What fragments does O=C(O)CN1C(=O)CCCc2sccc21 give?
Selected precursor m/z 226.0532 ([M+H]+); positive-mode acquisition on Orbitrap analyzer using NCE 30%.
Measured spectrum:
112.0217 2 C5H6NS+
119.0731 2
124.0217 15 C6H6NS+
135.0264 2 C8H7S+
152.0530 55 C8H10NS+
180.0479 100 C9H10NOS+
